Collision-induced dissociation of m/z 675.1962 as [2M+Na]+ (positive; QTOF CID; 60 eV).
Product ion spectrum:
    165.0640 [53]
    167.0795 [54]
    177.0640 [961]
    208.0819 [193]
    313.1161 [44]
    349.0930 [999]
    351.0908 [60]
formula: C15H19ClN2O4
fragments: 177.0640 C7H10N2NaO2+; 167.0795 C6H12N2NaO2+; 165.0640 C6H10N2NaO2+
smiles: COC1CC(C(N)=O)N(C(=O)COc2ccc(Cl)cc2C)C1
